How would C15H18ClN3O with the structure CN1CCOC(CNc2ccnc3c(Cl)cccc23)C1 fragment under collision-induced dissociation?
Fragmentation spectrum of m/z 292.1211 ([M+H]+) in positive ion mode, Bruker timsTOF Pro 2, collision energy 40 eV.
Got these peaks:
70.065	7
72.081	16
86.060	3
88.076	12
114.091	19
155.061	3
156.069	2
164.027	100
179.037	4
191.037	18
217.053	5
292.121	6
CCS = 166.0
